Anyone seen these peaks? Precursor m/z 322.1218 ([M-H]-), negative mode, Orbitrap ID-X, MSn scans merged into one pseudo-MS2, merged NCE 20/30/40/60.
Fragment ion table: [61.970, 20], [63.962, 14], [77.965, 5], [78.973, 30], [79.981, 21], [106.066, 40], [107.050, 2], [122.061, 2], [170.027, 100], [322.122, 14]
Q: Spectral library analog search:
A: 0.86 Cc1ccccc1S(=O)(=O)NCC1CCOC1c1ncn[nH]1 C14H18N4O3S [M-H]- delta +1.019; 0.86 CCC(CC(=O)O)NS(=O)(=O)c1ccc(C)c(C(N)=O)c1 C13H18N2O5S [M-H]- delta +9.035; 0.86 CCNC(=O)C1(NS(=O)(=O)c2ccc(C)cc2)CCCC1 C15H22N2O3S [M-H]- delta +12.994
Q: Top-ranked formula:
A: C15H21N3O3S
Q: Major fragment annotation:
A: 170.027 C7H8NO2S-; 106.066 C7H8N-; 79.981 H2NO2S-; 78.973 HNO2S-; 61.970 NOS-
Q: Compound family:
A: Benzene and substituted derivatives / Benzenesulfonamides
Q: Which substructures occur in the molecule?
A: sulfonamide, urea, benzene ring, pyrrolidine
Q: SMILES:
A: C12CCCC1CN(NC(=O)NS(=O)(=O)c1ccc(C)cc1)C2
Q: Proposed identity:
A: gliclazide
